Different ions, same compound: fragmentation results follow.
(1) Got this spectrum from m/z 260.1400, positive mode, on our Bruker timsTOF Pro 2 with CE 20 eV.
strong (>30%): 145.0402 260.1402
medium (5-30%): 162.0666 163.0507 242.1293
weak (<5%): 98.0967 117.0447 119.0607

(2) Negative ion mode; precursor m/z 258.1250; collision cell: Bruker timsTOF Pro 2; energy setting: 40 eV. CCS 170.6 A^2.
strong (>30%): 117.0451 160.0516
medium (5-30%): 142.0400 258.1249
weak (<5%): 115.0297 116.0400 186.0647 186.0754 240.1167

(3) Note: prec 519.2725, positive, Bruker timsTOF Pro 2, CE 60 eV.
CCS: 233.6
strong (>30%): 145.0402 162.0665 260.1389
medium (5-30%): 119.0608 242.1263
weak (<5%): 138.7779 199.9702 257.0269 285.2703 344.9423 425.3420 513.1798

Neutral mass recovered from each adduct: 259.1327 from 260.1400 as [M+H]+, 259.1323 from 258.1250 as [M-H]-, 259.1326 from 519.2725 as [2M+H]+.
What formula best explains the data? C14H17N3O2. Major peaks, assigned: from the [M+H]+ precursor, 242.1293 C14H16N3O+, 162.0666 C8H8N3O+, 145.0402 C8H5N2O+. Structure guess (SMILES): c1cc2[nH]cnc2cc1C(=O)NC1CCCC(O)C1.
